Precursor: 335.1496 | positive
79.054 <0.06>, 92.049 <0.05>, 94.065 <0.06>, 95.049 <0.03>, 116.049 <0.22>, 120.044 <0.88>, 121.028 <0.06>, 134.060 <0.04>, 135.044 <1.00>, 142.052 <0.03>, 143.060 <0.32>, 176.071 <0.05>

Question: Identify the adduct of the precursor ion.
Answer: [M+H]+
Question: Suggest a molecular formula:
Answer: C19H18N4O2
Question: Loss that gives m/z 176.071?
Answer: C9H9N3
Question: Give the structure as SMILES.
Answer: CCC(=O)Nc1ccc(C(=O)NN=Cc2c[nH]c3ccccc23)cc1
Question: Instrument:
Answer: Orbitrap ID-X
Question: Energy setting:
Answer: NCE 60
